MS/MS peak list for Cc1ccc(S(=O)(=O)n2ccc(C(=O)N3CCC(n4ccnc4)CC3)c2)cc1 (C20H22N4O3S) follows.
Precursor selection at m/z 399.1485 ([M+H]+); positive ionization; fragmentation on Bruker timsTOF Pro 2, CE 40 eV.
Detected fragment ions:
Large, above 30% of base peak: 155.017, 248.038 | Medium, 5-30%: 91.055, 250.036 | Small, below 5%: 110.060, 157.014
